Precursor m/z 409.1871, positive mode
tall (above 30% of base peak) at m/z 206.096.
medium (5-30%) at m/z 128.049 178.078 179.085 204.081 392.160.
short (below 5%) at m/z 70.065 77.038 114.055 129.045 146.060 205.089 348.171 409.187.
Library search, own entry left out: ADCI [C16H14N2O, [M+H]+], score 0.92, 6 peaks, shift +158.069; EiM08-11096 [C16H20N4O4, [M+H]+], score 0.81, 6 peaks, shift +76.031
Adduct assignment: [M+H]+
Which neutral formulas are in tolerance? C22H24N4O4 (+0.2 ppm), C18H29FO9 (+0.6 ppm), C17H24F4N4O3 (+3.4 ppm), C19H30F2O5S (+4.0 ppm); 64 CHNOPSFCl formulas within 5 ppm
What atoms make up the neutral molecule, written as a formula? C22H24N4O4
For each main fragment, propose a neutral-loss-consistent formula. 392.160 C22H22N3O4+; 206.096 C15H12N+; 204.081 C15H10N+
Losses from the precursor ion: H3N (ammonia) to 392.160
Q: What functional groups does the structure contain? carboxylic acid; amide; urea; benzene ring; indole
Can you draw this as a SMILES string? NC(=O)NCCCC(NC(=O)Cn1c(-c2ccccc2)cc2ccccc21)C(=O)O
Identify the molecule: EiM08-07336
Which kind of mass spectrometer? Orbitrap ID-X, MSn scans merged into one pseudo-MS2
CE: stepped or merged NCE 15/20/40/60
